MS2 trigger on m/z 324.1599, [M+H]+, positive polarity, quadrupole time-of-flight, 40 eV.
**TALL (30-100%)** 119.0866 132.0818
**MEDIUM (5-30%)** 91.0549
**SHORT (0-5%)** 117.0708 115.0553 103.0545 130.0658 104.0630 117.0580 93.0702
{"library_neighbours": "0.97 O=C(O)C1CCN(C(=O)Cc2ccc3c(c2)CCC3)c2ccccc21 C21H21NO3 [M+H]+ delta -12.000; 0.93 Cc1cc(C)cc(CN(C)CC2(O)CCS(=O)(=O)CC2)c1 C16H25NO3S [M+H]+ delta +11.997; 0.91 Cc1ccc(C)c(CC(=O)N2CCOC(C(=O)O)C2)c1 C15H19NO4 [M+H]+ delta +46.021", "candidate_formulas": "C20H21NO3 (+1.5 ppm), C10H22FN7O2S (-4.2 ppm), C14H23F2NO5 (-5.6 ppm), C17H25NO3S (-8.9 ppm); 33 CHNOPSFCl formulas within 10 ppm", "formula": "C20H21NO3", "precursor_ion": "C20H22NO3+", "name": "1-[2-(2,5-dimethylphenyl)acetyl]-1,2,3,4-tetrahydroquinoline-4-carboxylic acid", "smiles": "Cc1ccc(C)c(CC(=O)N2CCC(C(=O)O)c3ccccc32)c1"}
